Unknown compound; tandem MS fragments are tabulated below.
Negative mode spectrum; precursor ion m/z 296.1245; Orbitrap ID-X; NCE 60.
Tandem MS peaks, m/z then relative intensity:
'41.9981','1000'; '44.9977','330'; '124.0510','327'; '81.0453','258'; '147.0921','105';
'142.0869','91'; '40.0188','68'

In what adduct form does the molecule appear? [M+HCOO]-
Chemical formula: C12H17N3O3
Top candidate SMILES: Cc1cc(C(=O)NC2CCC(C(=O)O)CC2)n[nH]1
